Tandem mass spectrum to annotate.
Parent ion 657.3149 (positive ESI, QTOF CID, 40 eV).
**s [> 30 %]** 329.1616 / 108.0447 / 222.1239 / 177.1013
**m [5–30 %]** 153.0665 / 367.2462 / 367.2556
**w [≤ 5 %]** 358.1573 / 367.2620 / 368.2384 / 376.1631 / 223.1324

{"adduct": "[2M+H]+", "neutral_mass": "328.1535", "precursor_ion": "C34H41N8O6+", "fragments": "329.1616 C17H21N4O3+, 222.1239 C11H16N3O2+, 108.0447 C6H6NO+", "formula": "C17H20N4O3", "rdbe": "10", "groups": "amide; pyridine; pyrrolidine", "smiles": "CNC(=O)c1cc(OC2CCN(C(=O)c3cc[nH]c3C)C2)ccn1"}
